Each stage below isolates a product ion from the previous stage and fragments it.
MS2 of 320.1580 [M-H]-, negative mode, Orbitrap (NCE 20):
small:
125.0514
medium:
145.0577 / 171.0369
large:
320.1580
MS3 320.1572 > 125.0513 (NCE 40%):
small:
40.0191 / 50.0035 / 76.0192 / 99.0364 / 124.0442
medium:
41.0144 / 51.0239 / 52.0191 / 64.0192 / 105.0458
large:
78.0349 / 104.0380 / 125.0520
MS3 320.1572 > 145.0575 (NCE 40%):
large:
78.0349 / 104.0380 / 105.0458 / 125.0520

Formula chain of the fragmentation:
C17H20F2N3O- -(C11H14FNO)-> C6H6FN2-
C17H20F2N3O- -(C11H13NO)-> C6H7F2N2-
formula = C17H21F2N3O
smiles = CCC(C)c1ccc(NC(=O)Cn2nc(C(F)F)cc2C)cc1
